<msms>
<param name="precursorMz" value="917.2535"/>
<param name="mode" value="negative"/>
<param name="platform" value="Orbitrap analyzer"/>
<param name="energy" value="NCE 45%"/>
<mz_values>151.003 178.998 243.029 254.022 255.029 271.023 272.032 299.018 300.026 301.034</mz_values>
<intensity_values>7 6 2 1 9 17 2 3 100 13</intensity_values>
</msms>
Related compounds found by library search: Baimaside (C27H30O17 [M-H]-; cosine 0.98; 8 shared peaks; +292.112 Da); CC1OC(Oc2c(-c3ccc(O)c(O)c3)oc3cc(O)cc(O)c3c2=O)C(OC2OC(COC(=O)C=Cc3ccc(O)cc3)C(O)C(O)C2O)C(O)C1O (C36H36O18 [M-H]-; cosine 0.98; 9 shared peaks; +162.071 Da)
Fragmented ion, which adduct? [M-H]-
Formula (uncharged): C39H50O25
Hallmark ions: 151.003 = flavonoid A-ring RDA ion (1,3A-)
Deduced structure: O=c1c(OC2OC(COC3OC(C)C(O)C(O)C3O)C(O)C(O)C2OC2OC(C)C(O)C(OC3OC(CO)C(O)C(O)C3O)C2O)c(-c2ccc(O)c(O)c2)oc2cc(O)cc(O)c12
What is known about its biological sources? Monteverdia aquifolia
